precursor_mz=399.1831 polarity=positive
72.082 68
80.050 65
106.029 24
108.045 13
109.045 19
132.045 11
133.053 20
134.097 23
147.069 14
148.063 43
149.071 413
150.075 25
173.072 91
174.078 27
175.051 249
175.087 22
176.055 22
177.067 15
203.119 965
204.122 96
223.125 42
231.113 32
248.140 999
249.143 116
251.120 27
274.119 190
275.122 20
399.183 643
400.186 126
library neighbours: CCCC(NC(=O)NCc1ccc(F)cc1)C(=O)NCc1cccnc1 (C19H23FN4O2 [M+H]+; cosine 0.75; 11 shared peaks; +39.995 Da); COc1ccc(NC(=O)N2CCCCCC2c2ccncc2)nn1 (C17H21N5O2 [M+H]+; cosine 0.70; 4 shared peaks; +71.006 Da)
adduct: [M+H]+
formula: C21H23FN4O3
fragments: 274.119 C14H16N3O3+, 223.125 C12H16FN2O+, 149.071 C8H9N2O+, 148.063 C8H8N2O+, 72.082 C4H10N+
smiles: CCCC(NC(=O)NCc1ccc(F)cc1)C(=O)Nc1ccc2nc(C)oc2c1
instrument: Bruker timsTOF Pro 2
collision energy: stepped 20/40/60 eV
ccs: 196.7
